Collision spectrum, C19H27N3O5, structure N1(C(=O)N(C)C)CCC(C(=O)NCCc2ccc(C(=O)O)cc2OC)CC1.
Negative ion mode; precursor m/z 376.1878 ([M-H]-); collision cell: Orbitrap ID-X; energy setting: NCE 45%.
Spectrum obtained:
│ mass │ I │
│ 41.9979 │ 41 │
│ 87.0555 │ 15 │
│ 106.0415 │ 100 │
│ 110.0602 │ 57 │
│ 113.0713 │ 10 │
│ 118.0653 │ 27 │
│ 121.0649 │ 10 │
│ 150.0316 │ 7 │
│ 155.1185 │ 7 │
│ 177.0786 │ 11 │
